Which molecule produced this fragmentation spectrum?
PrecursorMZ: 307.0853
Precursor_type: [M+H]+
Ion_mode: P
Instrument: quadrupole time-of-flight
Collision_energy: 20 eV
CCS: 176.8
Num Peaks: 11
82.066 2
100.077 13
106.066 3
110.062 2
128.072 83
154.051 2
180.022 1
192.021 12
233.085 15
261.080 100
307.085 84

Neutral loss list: CH2O2 (formic acid (or H2O + CO)) to 261.080. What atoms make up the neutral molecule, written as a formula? C15H15ClN2O3. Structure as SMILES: O=C(O)C1CCCN1Cc1cc(-c2ccc(Cl)cc2)no1.
